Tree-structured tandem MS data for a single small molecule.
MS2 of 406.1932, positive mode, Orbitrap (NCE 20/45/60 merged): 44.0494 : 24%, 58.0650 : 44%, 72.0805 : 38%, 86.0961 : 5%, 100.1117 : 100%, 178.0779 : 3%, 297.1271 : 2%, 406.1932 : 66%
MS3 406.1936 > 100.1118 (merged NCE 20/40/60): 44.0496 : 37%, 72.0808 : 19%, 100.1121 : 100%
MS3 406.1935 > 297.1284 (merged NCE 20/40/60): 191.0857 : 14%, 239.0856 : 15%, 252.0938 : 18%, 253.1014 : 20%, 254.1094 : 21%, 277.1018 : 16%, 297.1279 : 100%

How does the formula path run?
C26H29ClNO+ -(C20H15ClO)-> C6H14N+
C26H29ClNO+ -(C4H12ClN)-> C22H17O+
By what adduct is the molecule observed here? [M+H]+
Which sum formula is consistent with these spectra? C26H28ClNO
What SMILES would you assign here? CCN(CC)CCOc1ccc(C(=C(Cl)c2ccccc2)c2ccccc2)cc1
What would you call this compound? Enclomiphene
